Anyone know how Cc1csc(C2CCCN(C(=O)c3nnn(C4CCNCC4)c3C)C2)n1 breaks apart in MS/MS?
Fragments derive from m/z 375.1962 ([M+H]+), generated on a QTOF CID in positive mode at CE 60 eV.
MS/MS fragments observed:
82.066; 16% (C5H8N+)
84.046; 27% (C4H6NO+)
84.082; 45% (C5H10N+)
94.067; 17% (C6H8N+)
96.082; 26% (C6H10N+)
100.022; 10% (C4H6NS+)
112.022; 12% (C5H6NS+)
126.038; 100% (C6H8NS+)
136.077; 14%
151.046; 15% (C8H9NS+)
152.053; 16% (C8H10NS+)
154.069; 24% (C8H12NS+)
166.070; 21% (C9H12NS+)
181.081; 13% (C9H13N2S+)
190.033; 9% (C10H8NOS+)
204.050; 15%
